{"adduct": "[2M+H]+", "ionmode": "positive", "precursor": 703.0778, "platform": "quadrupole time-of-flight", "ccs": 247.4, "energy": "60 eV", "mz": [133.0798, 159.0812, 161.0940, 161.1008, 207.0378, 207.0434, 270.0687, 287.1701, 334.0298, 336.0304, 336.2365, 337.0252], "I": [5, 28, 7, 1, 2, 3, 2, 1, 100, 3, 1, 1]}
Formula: C14H13N3O4S2
Smiles: CN(C)c1ccc(C#N)c(NS(=O)(=O)c2cc(C(=O)O)cs2)c1
